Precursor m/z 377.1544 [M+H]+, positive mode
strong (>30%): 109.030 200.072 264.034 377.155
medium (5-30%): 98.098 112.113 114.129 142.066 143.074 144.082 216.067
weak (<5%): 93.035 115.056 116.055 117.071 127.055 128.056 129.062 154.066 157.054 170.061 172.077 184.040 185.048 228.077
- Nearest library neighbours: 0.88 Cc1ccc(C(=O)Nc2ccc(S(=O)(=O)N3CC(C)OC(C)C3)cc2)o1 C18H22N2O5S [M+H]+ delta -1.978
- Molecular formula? C19H24N2O4S
- Formula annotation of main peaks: 264.034 C12H10NO4S+, 200.072 C12H10NO2+, 144.082 C10H10N+, 112.113 C7H14N+, 109.030 C6H5O2+
- Enter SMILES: Cc1ccoc1C(=O)Nc1ccc(S(=O)(=O)N2CC(C)CC(C)C2)cc1
- Name: N-{4-[(3,5-dimethylpiperidin-1-yl)sulfonyl]phenyl}-3-methylfuran-2-carboxamide
- MS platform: Bruker timsTOF Pro 2
- Which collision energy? 20/40/60 eV combined
- Collision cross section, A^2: 194.8
